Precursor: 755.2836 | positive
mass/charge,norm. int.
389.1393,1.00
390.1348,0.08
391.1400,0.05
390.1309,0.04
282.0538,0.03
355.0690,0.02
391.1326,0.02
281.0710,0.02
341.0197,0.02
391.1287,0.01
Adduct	[2M+Na]+
Neutral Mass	366.1474
Formula	C15H22N6O3S
Rdbe	8
Instrument	Bruker timsTOF Pro 2
Collision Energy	40 eV
Ccs	250.1
